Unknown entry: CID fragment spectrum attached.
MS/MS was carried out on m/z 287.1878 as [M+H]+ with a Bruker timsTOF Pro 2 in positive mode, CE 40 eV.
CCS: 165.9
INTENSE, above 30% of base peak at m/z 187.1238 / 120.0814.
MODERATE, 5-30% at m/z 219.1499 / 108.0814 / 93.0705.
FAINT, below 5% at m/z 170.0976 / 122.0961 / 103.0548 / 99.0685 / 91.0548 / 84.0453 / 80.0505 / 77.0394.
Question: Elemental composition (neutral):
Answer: C16H22N4O
Question: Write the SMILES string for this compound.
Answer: COC1CC(c2ncc[nH]2)N(Cc2cc(C)cc(C)n2)C1
